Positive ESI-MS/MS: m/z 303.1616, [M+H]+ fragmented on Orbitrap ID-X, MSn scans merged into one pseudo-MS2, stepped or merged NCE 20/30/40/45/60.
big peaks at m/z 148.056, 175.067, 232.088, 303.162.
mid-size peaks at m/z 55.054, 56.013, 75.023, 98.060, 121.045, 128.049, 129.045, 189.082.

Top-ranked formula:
C16H19FN4O
Annotate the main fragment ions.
232.088 C12H11FN3O+; 175.067 C10H8FN2+; 98.060 C5H8NO+; 75.023 C6H3+; 56.013 C2H2NO+
Notes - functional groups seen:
urea, benzene ring, pyrrolidine, imidazole, aryl fluoride
Any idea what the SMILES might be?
Cc1nccn1-c1ccc(F)cc1CNC(=O)N1CCCC1
